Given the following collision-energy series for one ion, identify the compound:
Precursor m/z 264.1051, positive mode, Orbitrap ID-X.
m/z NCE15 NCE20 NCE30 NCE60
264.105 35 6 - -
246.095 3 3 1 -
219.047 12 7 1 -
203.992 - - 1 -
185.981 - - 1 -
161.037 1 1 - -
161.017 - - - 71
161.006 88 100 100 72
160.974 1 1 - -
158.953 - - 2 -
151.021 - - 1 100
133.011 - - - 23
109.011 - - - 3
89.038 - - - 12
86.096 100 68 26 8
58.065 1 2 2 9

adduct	[M+H]+
formula	C14H17NO2S
smiles	C(=O)(c1ccc2sccc2c1)N(CC)CC(C)O
